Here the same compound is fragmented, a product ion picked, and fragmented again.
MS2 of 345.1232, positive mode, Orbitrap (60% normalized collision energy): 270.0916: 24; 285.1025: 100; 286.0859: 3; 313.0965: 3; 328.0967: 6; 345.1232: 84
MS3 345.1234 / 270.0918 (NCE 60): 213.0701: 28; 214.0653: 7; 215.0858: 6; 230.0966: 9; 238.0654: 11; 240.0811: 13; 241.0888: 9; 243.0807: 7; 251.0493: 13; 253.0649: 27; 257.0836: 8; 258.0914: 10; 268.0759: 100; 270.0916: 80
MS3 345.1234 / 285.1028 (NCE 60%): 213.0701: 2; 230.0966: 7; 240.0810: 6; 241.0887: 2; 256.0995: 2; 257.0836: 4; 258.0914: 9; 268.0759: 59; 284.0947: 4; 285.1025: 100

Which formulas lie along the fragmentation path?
C21H17N2O3+, minus C2H5NO2 gives C19H12NO+
C21H17N2O3+, minus C2H4O2 gives C19H13N2O+
1. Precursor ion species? [M+H]+
2. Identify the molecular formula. C21H16N2O3
3. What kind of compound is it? Benzopyrans / 1-benzopyrans
4. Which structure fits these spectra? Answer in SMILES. COC(=O)c1ccccc1-c1c2ccc(=N)cc-2oc2cc(N)ccc12
5. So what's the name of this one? Rhodamine 123 free base
